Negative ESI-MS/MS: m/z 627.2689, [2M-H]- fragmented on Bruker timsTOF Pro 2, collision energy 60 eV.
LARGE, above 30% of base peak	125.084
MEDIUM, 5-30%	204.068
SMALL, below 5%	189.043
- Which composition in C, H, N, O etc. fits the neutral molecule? C16H18N4O3
- Which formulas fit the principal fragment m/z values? 204.068 C11H10NO3-; 125.084 C5H9N4-
- Structure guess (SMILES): CCc1nc(CNC(=O)Cc2coc3cc(OC)ccc23)n[nH]1
